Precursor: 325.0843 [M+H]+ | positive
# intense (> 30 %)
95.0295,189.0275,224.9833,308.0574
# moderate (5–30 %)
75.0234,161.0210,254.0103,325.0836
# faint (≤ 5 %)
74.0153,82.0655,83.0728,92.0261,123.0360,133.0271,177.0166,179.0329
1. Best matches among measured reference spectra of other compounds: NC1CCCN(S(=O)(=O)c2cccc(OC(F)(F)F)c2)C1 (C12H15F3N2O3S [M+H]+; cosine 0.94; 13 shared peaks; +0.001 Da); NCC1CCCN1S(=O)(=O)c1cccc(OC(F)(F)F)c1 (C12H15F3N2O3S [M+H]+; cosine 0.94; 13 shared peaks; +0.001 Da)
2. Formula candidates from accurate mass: C11H14F2N2O7 (+0.4 ppm), C11H18Cl2F4N2 (-4.0 ppm), C12H15F3N2O3S (+4.6 ppm), C8H14F2N8S2 (+6.0 ppm), C15H14F2N2O2S (+8.1 ppm); 84 CHNOPSFCl formulas within 10 ppm
3. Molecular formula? C12H15F3N2O3S
4. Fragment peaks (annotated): 308.0574 C12H13F3NO3S+, 224.9833 C7H4F3O3S+, 161.0210 C7H4F3O+
5. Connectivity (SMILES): NC1CCCN(S(=O)(=O)c2ccc(OC(F)(F)F)cc2)C1
6. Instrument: Bruker timsTOF Pro 2
7. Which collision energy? 20/40/60 eV combined
8. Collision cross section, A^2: 172.3
